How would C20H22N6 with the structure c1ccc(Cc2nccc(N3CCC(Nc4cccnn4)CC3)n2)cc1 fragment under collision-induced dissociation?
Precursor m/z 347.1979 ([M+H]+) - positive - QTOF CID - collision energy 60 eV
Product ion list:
over 30%: [91.0550 [C7H7+] / 107.0599 [C6H7N2+] / 130.0663 / 134.0702 [C7H8N3+] / 169.0764 [C11H9N2+] / 184.0883 [C11H10N3+] / 198.1005 / 199.1125 [C12H13N3+]]
5 to 30%: [174.1579]
CCS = 256.9
